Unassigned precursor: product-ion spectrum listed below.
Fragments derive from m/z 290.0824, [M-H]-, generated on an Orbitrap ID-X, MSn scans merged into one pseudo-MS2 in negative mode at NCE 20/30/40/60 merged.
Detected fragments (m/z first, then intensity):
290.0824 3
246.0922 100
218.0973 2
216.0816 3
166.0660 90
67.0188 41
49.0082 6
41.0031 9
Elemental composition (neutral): C18H13NO3
Can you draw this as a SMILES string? O=C(O)c1c2c(nc3ccccc13)C(=Cc1ccco1)CC2
